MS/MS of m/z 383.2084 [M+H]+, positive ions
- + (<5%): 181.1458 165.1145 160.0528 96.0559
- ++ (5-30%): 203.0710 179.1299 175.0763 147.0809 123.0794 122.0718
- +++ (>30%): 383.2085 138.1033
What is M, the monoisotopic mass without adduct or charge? 382.2005. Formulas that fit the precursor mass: C21H26N4O3 (+1.7 ppm), C21H34O2S2 (+2.9 ppm), C14H31FN6OS2 (+6.9 ppm), C15H31ClN4O5 (+7.4 ppm); 61 CHNOPSFCl formulas within 10 ppm. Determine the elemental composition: C21H26N4O3. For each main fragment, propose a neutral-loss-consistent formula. 175.0763 C11H11O2+, 138.1033 C7H12N3+, 122.0718 C6H8N3+. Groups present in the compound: amide, methoxy, benzene ring, furan. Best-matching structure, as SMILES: COc1ccc2c(CC(=O)N3CCn4c(C(C)C)nnc4C3C)coc2c1C. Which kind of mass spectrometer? Bruker timsTOF Pro 2. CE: 20/40/60 eV combined. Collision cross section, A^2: 183.0.
